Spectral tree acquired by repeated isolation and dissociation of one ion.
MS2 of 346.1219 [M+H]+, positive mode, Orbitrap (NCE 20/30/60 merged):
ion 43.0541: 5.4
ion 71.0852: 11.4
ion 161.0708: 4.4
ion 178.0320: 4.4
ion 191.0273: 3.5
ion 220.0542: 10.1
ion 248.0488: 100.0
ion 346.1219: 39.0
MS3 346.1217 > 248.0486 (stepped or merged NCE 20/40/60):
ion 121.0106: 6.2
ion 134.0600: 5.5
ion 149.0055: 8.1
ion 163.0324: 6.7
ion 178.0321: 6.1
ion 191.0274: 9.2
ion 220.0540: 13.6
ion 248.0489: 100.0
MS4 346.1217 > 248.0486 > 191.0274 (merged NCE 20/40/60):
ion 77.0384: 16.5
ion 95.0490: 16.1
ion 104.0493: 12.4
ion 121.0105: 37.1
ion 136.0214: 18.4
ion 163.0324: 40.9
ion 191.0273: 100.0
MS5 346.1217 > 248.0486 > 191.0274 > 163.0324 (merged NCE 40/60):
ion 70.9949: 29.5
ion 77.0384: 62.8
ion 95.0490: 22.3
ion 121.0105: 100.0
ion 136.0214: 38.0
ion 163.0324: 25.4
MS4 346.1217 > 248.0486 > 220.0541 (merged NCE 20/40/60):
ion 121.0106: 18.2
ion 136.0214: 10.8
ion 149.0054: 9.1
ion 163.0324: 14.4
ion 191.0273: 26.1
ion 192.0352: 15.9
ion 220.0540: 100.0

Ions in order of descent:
C17H20N3O3S+ -(C6H10O)-> C11H10N3O2S+ -(C2H3NO)-> C9H7N2OS+ -(CO)-> C8H7N2S+
C17H20N3O3S+ -(C6H10O)-> C11H10N3O2S+ -(CO)-> C10H10N3OS+
Composition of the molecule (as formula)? C17H19N3O3S
Suggested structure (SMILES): CCC(CC)C(=O)Nc1nc(-c2ccc3c(c2)NC(=O)CO3)cs1
